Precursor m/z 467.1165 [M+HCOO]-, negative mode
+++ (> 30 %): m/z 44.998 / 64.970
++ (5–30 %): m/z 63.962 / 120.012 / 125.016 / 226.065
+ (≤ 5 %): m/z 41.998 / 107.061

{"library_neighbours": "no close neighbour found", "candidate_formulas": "C18H20F5N2O2P (+0.1 ppm), C19H23ClN4O3S (+0.8 ppm), C15H27ClF3N2O2PS (+2.7 ppm), C17H22N6O3S2 (-2.8 ppm); 121 CHNOPSFCl formulas within 5 ppm", "formula": "C19H23ClN4O3S", "fragments": "120.012 C3H6NO2S-; 64.970 HO2S-; 63.962 O2S-", "groups": "amide, sulfonamide, benzene ring, pyridine, piperazine, aryl chloride", "smiles": "O=C(Cc1ccccc1Cl)NCCS(=O)(=O)N1CCN(c2ccccn2)CC1", "instrument": "Orbitrap ID-X", "collision_energy": "NCE 60%"}
